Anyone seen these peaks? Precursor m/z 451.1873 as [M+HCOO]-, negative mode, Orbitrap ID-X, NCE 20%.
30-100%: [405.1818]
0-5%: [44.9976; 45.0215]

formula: C24H26N2O4
smiles: NC(=O)c1cccc(Oc2ccc(NC(=O)C34CC5CC(CC(O)(C5)C3)C4)cc2)c1
